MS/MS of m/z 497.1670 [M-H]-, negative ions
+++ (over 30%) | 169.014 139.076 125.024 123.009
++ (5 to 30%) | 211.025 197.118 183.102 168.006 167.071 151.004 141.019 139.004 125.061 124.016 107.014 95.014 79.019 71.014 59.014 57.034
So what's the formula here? C23H30O12. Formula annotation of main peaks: 183.102 C10H15O3-, 169.014 C7H5O5-, 151.004 C7H3O4-, 141.019 C6H5O4-, 139.076 C8H11O2-, 125.024 C6H5O3-, 123.009 C6H3O3-, 59.014 C2H3O2-. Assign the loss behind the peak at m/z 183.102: C13H14O9. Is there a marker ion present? 169.014 = gallate, 59.014 = acetate or sugar cross-ring ion. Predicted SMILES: O=C(O)c1cc(O)c(OC2OC(COC(=O)C3=CCC(C(C)(C)O)CC3)C(O)C(O)C2O)c(O)c1. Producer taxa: Eucalyptus globulus. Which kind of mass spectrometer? Orbitrap ID-X. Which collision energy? 60% (normalized).
